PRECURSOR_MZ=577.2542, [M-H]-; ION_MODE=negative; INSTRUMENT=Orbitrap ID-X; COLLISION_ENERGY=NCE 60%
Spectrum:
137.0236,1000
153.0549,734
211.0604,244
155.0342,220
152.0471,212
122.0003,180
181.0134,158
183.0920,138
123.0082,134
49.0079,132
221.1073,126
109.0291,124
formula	C32H38N2O8
groups	ester; methoxy; tertiary amine; benzene ring; indole; piperidine
smiles	COC(=O)C1C2CC3c4[nH]c5ccccc5c4CCN3CC2CC(OC(=O)c2cc(OC)c(OC)c(OC)c2)C1OC
name	Deserpidine
